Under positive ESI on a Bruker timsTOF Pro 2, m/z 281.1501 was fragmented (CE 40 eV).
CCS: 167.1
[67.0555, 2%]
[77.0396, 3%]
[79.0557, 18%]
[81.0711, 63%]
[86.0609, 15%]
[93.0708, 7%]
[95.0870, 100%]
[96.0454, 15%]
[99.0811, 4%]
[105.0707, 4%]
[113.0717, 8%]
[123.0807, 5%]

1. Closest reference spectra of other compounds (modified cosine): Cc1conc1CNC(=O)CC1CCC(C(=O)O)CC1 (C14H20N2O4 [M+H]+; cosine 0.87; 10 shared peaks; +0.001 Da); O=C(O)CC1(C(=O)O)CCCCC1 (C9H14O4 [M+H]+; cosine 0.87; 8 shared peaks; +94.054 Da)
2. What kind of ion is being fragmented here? [M+H]+
3. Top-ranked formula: C14H20N2O4
4. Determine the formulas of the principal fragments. 95.0870 C7H11+, 81.0711 C6H9+, 79.0557 C6H7+
5. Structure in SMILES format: Cc1noc(C)c1NC(=O)CC1CCC(C(=O)O)CC1
